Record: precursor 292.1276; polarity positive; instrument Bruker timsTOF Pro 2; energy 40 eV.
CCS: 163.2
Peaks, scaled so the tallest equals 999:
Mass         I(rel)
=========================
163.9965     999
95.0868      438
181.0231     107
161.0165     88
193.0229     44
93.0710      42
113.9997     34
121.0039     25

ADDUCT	[M+H]+
FRAGMENTS	193.0229 C6H4F3N2O2+, 181.0231 C5H4F3N2O2+, 163.9965 C5HF3NO2+, 161.0165 C5H3F2N2O2+, 95.0868 C7H11+
FORMULA	C12H16F3N3O2
SMILES	NC1(CNC(=O)c2ncoc2C(F)(F)F)CCCCC1
NAME	N-[(1-aminocyclohexyl)methyl]-5-(trifluoromethyl)-1,3-oxazole-4-carboxamide
